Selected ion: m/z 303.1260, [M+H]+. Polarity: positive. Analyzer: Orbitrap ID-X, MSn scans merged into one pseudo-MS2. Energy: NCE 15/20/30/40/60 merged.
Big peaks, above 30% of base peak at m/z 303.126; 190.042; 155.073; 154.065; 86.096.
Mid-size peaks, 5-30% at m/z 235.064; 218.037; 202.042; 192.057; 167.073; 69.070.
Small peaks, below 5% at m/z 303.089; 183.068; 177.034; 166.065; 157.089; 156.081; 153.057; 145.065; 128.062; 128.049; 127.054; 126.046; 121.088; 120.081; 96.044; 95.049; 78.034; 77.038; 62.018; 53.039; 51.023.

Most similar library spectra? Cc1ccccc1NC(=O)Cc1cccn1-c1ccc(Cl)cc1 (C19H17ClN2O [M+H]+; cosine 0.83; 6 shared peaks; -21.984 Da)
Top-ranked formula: C17H19ClN2O
Give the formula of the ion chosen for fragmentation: C17H20ClN2O+
IHD? 9
Can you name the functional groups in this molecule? amide; benzene ring; aryl chloride
Putative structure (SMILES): O=C(Cc1cccn1-c1ccc(Cl)cc1)NC1CCCC1
